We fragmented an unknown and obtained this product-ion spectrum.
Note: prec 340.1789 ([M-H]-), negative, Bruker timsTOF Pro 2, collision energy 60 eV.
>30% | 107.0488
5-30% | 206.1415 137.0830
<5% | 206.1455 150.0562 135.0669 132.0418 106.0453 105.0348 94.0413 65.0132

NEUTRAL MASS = 341.1852
FORMULA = C18H23N5O2
RDBE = 10
GROUPS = amide, phenol, tertiary amine, aniline nitrogen, benzene ring, pyrrolidine, pyrimidine
SMILES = Cc1ccc(C(=O)N2CCC(N(C)Cc3nccc(N)n3)C2)c(O)c1
